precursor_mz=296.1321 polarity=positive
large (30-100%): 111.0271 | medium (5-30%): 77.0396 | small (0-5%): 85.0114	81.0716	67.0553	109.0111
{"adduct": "[M+H]+", "formula": "C15H21NO3S", "smiles": "CC(c1cccs1)N(C)C(=O)C1CCCC(C(=O)O)C1", "instrument": "Bruker timsTOF Pro 2", "collision_energy": "60 eV", "ccs": "165.8"}
